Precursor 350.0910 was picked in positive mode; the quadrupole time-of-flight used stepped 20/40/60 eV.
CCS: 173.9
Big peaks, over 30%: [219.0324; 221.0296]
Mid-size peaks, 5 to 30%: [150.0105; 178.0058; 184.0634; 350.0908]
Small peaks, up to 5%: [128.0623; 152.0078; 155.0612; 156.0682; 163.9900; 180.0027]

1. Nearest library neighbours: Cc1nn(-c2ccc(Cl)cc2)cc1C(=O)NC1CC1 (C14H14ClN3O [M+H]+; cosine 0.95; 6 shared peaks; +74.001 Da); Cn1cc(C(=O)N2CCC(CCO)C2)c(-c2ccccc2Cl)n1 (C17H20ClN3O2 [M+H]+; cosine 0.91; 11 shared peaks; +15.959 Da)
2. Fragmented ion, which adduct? [M+H]+
3. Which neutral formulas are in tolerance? C16H16ClN3O4 (+2.3 ppm), C11H16ClF4N3O3 (+6.0 ppm), C13H15F3N3O3P (+9.8 ppm); 100 CHNOPSFCl formulas within 10 ppm
4. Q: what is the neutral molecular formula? C16H16ClN3O4
5. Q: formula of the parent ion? C16H17ClN3O4+
6. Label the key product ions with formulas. 219.0324 C11H8ClN2O+
7. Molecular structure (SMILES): c1c(C(=O)N2CCOC(C(=O)O)C2)c(-c2ccccc2Cl)nn1C
